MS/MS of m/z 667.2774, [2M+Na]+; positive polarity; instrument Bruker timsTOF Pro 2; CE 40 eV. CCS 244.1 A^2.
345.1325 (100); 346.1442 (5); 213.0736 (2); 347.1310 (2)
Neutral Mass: 322.1430
Formula: C18H18N4O2
Fragments: 345.1325 C18H18N4NaO2+
